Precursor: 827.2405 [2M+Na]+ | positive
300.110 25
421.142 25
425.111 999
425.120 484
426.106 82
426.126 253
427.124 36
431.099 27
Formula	C20H22N2O5S
Instrument	Bruker timsTOF Pro 2
Collision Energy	20 eV
